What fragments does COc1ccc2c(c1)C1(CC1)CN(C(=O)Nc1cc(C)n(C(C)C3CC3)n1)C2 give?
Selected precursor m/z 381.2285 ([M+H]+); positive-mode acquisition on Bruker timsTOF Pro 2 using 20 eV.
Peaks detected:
173.097 59
190.123 314
192.113 105
313.166 616
381.229 999
Collision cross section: 203.6
